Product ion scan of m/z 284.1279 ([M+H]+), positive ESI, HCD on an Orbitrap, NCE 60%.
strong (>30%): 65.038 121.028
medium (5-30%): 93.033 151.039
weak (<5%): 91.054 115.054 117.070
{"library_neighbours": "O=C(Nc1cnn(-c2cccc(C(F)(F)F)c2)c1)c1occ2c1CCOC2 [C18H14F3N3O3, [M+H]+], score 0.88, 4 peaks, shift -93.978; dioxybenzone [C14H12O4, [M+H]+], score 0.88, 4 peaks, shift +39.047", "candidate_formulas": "C17H17NO3 (-0.8 ppm), C8H19FN5O3P (-1.2 ppm), C9H19ClFN5O2 (-1.8 ppm), C11H23Cl2N3O (-4.2 ppm), C14H18FNO4 (-4.8 ppm); 16 CHNOPSFCl formulas within 5 ppm", "formula": "C17H17NO3", "smiles": "O=C(NC1(c2ccccc2)CC1)c1occ2c1CCOC2"}
